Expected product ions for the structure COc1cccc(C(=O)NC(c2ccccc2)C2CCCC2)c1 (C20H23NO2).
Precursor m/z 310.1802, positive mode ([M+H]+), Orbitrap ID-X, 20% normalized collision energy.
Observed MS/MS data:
310.1799 12 C20H24NO2+
159.1169 100 C12H15+
152.0706 31 C8H10NO2+
91.0540 39 C7H7+
81.0696 16 C6H9+
67.0539 3 C5H7+
